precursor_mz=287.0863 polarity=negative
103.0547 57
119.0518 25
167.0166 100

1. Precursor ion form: [M-H]-
2. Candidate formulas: C23H12 (-1.1 ppm), C15H16N2O2S (+1.1 ppm), C7H12F4N6O2 (-7.7 ppm), C10H22FO4PS (-8.6 ppm), C9H21ClN2O4S (+8.7 ppm); 44 CHNOPSFCl formulas within 10 ppm
3. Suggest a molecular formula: C15H16N2O2S
4. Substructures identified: sulfonamide; benzene ring; pyridine
5. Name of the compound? 4-ethenyl-N-[1-(pyridin-3-yl)ethyl]benzene-1-sulfonamide
6. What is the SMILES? C=Cc1ccc(S(=O)(=O)NC(C)c2cccnc2)cc1
7. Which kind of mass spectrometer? Bruker timsTOF Pro 2
8. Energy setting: 40 eV
9. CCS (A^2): 176.3
